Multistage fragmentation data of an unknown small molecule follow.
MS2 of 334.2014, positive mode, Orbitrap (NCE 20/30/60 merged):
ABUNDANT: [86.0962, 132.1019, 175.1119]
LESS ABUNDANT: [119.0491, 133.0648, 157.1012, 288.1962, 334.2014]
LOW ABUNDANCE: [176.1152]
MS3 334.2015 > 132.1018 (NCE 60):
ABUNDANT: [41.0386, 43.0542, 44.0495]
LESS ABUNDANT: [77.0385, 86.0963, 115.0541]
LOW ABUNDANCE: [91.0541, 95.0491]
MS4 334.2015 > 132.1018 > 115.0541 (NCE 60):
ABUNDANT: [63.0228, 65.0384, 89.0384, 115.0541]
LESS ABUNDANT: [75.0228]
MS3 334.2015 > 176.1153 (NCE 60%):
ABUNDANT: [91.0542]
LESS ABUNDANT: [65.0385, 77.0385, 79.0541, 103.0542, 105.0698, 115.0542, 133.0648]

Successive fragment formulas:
C19H28NO4+ -(C13H14O2)-> C6H14NO2+
Question: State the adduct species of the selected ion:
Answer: [M+H]+
Question: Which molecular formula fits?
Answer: C19H27NO4
Question: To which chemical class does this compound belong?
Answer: Organic acids and derivatives / Carboxylic acids and derivatives
Question: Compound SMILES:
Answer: c1(CC(=O)NC(CC(C)C)C(=O)O)ccc2c(c1)CCC(C)(C)O2
